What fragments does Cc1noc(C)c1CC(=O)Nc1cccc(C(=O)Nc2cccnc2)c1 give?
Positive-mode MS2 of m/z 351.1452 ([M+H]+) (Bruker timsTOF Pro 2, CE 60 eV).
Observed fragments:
Tall, > 30 %	90.0349 [C6H4N+]; 92.0507 [C6H6N+]; 96.0454 [C5H6NO+]; 110.0609 [C6H8NO+]; 118.0297 [C7H4NO+]; 120.0451 [C7H6NO+]; 121.0410 [C6H5N2O+]; 146.0244 [C8H4NO2+]
Collision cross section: 184.1
